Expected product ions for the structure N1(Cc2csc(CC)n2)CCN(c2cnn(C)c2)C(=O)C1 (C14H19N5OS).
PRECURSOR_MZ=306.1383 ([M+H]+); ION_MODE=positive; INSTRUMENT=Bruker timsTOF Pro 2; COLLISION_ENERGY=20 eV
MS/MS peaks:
126.0379 69 C6H8NS+
138.1032 13 C7H12N3+
165.1144 16 C8H13N4+
180.1012 12 C8H12N4O+
235.1022 20
261.1179 23 C13H17N4S+
278.1438 100 C13H20N5S+
306.1391 92 C14H20N5OS+
